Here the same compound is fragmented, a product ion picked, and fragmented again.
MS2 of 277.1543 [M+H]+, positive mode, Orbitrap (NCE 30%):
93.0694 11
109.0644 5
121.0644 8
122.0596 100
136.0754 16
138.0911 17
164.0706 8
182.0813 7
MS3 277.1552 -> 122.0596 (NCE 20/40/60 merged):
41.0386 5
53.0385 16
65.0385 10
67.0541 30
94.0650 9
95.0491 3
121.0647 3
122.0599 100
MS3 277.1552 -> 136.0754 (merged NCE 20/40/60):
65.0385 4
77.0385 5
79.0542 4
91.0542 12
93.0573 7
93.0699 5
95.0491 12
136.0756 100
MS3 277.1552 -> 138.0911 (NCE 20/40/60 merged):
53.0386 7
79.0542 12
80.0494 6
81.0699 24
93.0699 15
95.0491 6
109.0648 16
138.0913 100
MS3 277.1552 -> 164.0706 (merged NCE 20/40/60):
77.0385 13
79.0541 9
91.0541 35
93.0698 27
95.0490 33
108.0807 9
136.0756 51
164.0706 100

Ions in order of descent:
C15H21N2O3+ -(C8H13NO2)-> C7H8NO+
C15H21N2O3+ -(C7H11NO2)-> C8H10NO+
C15H21N2O3+ -(C7H9NO2)-> C8H12NO+
C15H21N2O3+ -(C6H11NO)-> C9H10NO2+
Formula	C15H20N2O3
Smiles	Cc1cc(C(=O)N2CCC3(CC2)CC3C(=O)O)c(C)[nH]1
